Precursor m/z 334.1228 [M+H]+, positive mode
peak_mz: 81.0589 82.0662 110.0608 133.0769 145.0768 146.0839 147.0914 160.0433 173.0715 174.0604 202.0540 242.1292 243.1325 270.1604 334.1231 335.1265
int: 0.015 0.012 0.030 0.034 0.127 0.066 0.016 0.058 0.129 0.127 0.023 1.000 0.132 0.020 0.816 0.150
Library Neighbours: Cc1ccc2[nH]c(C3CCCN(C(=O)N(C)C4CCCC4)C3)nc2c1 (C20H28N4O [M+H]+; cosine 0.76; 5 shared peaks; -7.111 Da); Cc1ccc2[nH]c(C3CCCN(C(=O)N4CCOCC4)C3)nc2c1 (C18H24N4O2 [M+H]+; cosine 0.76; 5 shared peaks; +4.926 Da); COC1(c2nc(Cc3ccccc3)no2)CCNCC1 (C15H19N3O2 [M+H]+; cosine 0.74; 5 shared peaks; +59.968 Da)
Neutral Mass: 333.1147
Candidate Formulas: C11H14F3N7O2 (-1.8 ppm), C16H19N3O3S (+2.4 ppm), C14H21F2N3S2 (+3.1 ppm), C18H17F2NO3 (-6.4 ppm), C10H19ClF3N5O2 (-7.2 ppm); 68 CHNOPSFCl formulas within 10 ppm
Formula: C16H19N3O3S
Groups: amide; sulfone; benzene ring; pyrrolidine; imidazole
Smiles: C1CS(=O)(=O)C2CN(C(=O)Cn3c(C)nc4ccccc43)CC12
Instrument: Bruker timsTOF Pro 2
Collision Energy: 40 eV
Ccs: 174.9
